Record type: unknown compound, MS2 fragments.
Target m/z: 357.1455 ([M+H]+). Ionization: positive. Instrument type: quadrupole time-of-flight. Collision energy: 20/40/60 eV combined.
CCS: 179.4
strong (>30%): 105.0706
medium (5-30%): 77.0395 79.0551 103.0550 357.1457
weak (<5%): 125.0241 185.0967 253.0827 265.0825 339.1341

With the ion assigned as [M+H]+, the free molecule has mass 357.1455 - 1.0073 = 356.1382.
78 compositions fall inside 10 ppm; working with C19H20N2O5 (+2.8 ppm; RDBE 11).
Consistent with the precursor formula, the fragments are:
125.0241 C6H5O3+, loss of C13H16N2O2
105.0706 C8H9+, loss of C11H12N2O5
103.0550 C8H7+, loss of C11H14N2O5
79.0551 C6H7+, loss of C13H14N2O5
77.0395 C6H5+, loss of C13H16N2O5; phenyl
Here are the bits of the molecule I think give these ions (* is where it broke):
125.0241 *Cc1ccc(C(=O)O)o1
105.0706 *Cc1ccc(C)cc1
103.0550 *Cc1ccc(C)cc1
79.0551 *c1ccc(*)cc1
Verdict: 5-[({1-[(4-methylphenyl)methyl]-5-oxopyrrolidin-3-yl}formamido)methyl]furan-2-carboxylic acid, formula C19H20N2O5, SMILES Cc1ccc(CN2CC(C(=O)NCc3ccc(C(=O)O)o3)CC2=O)cc1.
